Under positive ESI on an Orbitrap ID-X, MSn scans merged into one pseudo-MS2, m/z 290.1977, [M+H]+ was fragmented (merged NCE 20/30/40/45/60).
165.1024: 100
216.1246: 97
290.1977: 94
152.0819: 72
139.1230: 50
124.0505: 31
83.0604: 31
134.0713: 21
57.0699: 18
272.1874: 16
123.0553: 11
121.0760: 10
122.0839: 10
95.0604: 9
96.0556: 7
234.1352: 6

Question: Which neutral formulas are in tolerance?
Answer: C15H23N5O (+0.6 ppm), C15H31NS2 (+2.2 ppm), C12H24FN5O2 (-3.4 ppm)
Question: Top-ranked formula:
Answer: C15H23N5O
Question: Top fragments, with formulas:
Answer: 216.1246 C11H14N5+, 165.1024 C9H13N2O+, 152.0819 C7H10N3O+, 139.1230 C8H15N2+, 124.0505 C5H6N3O+
Question: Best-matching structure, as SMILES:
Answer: CCc1[nH]nc(NC(=O)c2cc(C(C)(C)C)nn2C)c1C
